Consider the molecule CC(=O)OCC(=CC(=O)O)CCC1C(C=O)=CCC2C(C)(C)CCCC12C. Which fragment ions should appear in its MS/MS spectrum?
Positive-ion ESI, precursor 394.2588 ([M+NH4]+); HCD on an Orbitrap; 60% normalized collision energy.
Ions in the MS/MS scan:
55.054 <298> (C4H7+)
69.070 <823> (C5H9+)
81.069 <999> (C6H9+)
93.069 <348> (C7H9+)
95.085 <789> (C7H11+)
105.069 <726> (C8H9+)
107.085 <331> (C8H11+)
109.101 <456> (C8H13+)
117.070 <388> (C9H9+)
119.085 <557> (C9H11+)
123.116 <422> (C9H15+)
131.085 <452> (C10H11+)
133.064 <319> (C9H9O+)
133.101 <333> (C10H13+)
137.132 <343> (C10H17+)
143.085 <357> (C11H11+)
145.101 <457> (C11H13+)
147.080 <432> (C10H11O+)
157.101 <388> (C12H13+)
161.059 <335> (C10H9O2+)
